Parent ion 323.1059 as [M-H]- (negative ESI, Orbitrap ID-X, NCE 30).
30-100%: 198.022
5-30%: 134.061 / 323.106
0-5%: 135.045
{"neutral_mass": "324.1144", "formula": "C15H20N2O4S", "fragments": "198.022 C8H8NO3S-", "rdbe": "7", "class": "Carbonyl compounds", "smiles": "CC(=O)c1ccc(S(=O)(=O)NC(=O)NC2CCCCC2)cc1", "name": "acetohexamide"}
